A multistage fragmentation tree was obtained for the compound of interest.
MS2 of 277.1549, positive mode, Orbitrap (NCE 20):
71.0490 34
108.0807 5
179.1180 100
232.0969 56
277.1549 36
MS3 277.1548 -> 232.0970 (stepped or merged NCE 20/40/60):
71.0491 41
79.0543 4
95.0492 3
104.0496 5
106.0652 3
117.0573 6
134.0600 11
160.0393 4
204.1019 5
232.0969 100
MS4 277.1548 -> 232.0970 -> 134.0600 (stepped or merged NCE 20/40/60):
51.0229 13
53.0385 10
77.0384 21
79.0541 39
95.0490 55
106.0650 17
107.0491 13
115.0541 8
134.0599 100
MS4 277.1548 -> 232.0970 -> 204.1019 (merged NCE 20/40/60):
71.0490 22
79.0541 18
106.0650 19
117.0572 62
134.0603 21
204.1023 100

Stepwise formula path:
C15H21N2O3+ -(C2H7N)-> C13H14NO3+ -(C5H6O2)-> C8H8NO+
C15H21N2O3+ -(C2H7N)-> C13H14NO3+ -(CO)-> C12H14NO2+
{"adduct": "[M+H]+", "formula": "C15H20N2O3", "smiles": "CCNC(=O)c1ccc(C)c(NC(=O)C2CCCO2)c1"}
